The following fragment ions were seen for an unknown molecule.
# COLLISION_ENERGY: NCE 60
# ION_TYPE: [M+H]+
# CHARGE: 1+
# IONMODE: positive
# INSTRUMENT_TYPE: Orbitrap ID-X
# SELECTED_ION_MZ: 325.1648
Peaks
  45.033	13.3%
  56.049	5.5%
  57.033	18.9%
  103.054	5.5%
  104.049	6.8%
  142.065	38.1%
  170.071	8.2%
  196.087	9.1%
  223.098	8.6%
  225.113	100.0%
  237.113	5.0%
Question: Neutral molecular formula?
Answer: C18H20N4O2
Question: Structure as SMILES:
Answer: CN(CC1COCCO1)c1cc(-c2ccccc2)nc2ccnn12
